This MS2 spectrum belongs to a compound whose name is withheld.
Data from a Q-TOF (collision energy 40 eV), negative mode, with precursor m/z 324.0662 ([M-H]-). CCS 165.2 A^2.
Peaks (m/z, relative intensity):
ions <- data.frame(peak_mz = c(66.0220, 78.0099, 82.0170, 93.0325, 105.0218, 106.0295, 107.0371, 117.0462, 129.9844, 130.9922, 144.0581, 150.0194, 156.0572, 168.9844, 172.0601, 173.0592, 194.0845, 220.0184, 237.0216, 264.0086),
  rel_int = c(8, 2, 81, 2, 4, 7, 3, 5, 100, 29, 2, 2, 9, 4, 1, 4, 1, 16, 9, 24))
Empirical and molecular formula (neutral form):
C13H15N3O5S
Count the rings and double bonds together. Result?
8
Exam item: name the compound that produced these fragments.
3-(1H-imidazole-4-sulfonamido)-4-propoxybenzoic acid
What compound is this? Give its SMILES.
CCCOc1ccc(C(=O)O)cc1NS(=O)(=O)c1c[nH]cn1
